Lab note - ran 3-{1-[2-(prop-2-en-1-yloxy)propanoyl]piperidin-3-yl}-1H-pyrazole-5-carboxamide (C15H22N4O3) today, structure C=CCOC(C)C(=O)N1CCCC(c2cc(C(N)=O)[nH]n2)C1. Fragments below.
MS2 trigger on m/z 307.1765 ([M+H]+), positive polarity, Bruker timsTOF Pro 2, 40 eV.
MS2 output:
# Tall, 30-100%
176.083 [C9H10N3O+] 178.099 [C9H12N3O+] 204.114 [C11H14N3O+] 232.108 [C12H14N3O2+]
# Medium, 5-30%
70.066 [C4H8N+] 121.077 [C7H9N2+] 147.057 [C8H7N2O+] 149.072 [C8H9N2O+] 161.071 [C9H9N2O+] 173.108 216.113 [C12H14N3O+] 218.129 [C12H16N3O+]
# Short, 0-5%
79.055 96.081 [C6H10N+] 109.041 [C5H5N2O+] 120.082 [C8H10N+] 189.103 [C11H13N2O+] 201.102 235.157 [C12H19N4O+] 244.144 [C14H18N3O+]
Collision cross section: 171.1
